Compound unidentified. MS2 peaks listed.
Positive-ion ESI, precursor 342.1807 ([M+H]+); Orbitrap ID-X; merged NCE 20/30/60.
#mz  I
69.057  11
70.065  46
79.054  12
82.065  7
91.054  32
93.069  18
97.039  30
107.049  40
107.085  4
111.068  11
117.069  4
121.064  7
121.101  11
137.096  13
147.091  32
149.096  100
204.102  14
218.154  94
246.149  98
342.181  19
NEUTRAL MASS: 341.1739
PRECURSOR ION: C19H24N3O3+
FRAGMENTS: 246.149 C15H20NO2+, 218.154 C14H20NO+, 149.096 C10H13O+, 107.049 C7H7O+, 70.065 C4H8N+
DIAGNOSTIC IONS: 91.054 = benzyl/tropylium, 70.065 = pyrrolinium (proline/pyrrolidine immonium)
FORMULA: C19H23N3O3
RDBE: 10
GROUPS: amide; benzene ring; pyrrolidine; pyrimidine
SMILES: CC(C)c1ccc(OCC(=O)N2CCC(Oc3ncccn3)C2)cc1
